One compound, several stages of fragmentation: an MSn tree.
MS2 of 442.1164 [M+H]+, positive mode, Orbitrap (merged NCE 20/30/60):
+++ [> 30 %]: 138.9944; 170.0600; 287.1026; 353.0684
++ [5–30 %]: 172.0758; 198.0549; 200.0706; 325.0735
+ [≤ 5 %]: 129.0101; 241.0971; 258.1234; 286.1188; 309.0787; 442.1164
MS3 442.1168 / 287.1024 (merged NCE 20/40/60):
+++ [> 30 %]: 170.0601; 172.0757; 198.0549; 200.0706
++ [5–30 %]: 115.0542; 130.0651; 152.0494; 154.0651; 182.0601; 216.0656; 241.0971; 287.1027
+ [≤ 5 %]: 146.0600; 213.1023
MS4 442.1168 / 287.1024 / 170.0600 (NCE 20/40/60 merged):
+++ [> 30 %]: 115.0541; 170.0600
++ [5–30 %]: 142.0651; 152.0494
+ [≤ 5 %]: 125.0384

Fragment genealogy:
C22H21ClN3O5+, minus C7H6ClNO gives C15H15N2O4+, minus C4H7NO3 gives C11H8NO+
Chemical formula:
C22H20ClN3O5
Annotated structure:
CC(NC(=O)C(Cc1cc(=O)[nH]c2ccccc12)NC(=O)c1ccc(Cl)cc1)C(=O)O
